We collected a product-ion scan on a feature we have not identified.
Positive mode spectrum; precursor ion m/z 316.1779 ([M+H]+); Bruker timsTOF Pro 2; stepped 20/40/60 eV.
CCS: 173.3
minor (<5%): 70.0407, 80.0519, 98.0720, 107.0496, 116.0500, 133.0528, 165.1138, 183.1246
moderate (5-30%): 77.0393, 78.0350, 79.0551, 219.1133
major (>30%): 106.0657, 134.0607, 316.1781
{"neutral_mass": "315.1695", "precursor_ion": "C16H22N5O2+", "fragments": "134.0607 C8H8NO+, 106.0657 C7H8N+, 78.0350 C5H4N+", "formula": "C16H21N5O2", "rdbe": "9", "groups": "amide; pyridine; morpholine", "name": "2-(4-ethyl-4H-1,2,4-triazol-3-yl)-4-(3-ethylpyridine-4-carbonyl)morpholine", "smiles": "CCc1cnccc1C(=O)N1CCOC(c2nncn2CC)C1"}
